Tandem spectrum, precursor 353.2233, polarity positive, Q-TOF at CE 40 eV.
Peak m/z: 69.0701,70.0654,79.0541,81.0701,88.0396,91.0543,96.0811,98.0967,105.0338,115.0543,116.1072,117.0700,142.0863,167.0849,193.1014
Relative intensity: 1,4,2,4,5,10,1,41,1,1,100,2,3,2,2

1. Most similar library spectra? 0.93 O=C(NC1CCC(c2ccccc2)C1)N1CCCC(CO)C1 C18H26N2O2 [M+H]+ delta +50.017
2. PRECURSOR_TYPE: [M+H]+
3. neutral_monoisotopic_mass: 352.2151
4. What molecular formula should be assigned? C22H28N2O2
5. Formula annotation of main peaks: 116.1072 C6H14NO+; 98.0967 C6H12N+; 91.0543 C7H7+; 81.0701 C6H9+; 70.0654 C4H8N+
6. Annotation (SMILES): c1(C(CCNC(=O)N2CCCC(CO)C2)c2ccccc2)ccccc1
